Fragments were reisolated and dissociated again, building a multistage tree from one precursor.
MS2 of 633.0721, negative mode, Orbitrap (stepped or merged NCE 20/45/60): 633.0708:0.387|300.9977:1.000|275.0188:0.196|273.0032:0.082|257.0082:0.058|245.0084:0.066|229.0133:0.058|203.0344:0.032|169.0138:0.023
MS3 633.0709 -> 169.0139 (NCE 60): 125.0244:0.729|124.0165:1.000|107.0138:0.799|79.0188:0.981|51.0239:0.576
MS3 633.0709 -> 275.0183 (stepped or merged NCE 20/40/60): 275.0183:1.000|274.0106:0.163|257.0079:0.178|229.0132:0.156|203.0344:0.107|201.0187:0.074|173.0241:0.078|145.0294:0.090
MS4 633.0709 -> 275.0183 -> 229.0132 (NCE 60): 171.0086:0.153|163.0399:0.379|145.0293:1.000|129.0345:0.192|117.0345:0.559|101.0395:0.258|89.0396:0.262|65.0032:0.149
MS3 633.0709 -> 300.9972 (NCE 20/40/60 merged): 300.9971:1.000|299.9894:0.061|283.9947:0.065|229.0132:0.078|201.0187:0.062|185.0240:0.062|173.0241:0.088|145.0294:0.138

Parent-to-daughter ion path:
C27H21O18- -(C20H16O13)-> C7H5O5-
Question: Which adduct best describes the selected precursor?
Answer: [M-H]-
Question: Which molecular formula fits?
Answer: C27H22O18
Question: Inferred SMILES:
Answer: O=C(OC1OC2COC(=O)c3cc(O)c(O)c(O)c3-c3c(cc(O)c(O)c3O)C(=O)OC(C2O)C1O)c1cc(O)c(O)c(O)c1
Question: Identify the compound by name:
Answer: Corilagin
Question: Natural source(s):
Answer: Geranium thunbergii, Punica granatum and 44 more
